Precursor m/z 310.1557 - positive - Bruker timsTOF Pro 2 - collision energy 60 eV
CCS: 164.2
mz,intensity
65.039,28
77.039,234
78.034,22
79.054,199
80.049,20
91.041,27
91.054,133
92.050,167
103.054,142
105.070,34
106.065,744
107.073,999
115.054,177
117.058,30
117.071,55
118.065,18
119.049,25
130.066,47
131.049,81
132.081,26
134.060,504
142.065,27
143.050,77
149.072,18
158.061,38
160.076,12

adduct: [M+H]+
formula: C18H19N3O2
precursor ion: C18H20N3O2+
fragments: 134.060 C8H8NO+; 107.073 C7H9N+; 106.065 C7H8N+
smiles: Cc1ccc(CC(=O)N2CCc3c(cccc3C(N)=O)C2)cn1
